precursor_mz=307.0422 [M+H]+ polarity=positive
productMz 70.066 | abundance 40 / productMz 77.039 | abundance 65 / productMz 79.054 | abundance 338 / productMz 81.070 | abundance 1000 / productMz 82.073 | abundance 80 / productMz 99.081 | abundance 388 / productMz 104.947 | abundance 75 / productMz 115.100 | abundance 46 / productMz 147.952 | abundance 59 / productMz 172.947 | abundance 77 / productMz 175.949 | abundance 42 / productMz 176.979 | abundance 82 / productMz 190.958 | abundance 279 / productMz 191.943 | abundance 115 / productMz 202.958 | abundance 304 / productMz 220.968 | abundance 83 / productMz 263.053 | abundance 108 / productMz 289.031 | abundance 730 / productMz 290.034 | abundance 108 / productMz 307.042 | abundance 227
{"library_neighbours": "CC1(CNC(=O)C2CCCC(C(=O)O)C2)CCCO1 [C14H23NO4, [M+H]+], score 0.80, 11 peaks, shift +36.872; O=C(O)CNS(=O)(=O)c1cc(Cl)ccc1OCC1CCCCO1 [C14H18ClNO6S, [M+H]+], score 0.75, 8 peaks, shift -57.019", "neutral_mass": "306.0344", "formula": "C10H14N2O5S2", "smiles": "O=C(O)c1nscc1S(=O)(=O)NCC1CCCOC1", "instrument": "Bruker timsTOF Pro 2", "collision_energy": "20/40/60 eV combined", "ccs": "158.5"}
